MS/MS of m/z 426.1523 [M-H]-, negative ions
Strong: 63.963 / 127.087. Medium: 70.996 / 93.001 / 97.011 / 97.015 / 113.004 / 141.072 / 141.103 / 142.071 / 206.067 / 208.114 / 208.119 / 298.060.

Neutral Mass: 427.1599
Formula: C19H29N3O4S2
Fragments: 127.087 C6H11N2O-, 93.001 C2H5O2S-, 63.963 O2S-
Smiles: CC(=O)N1CCN(C(=O)C(C)S(=O)(=O)Cc2csc(C3CCCCC3)n2)CC1
Instrument: Bruker timsTOF Pro 2
Collision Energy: 60 eV
Ccs: 201.5
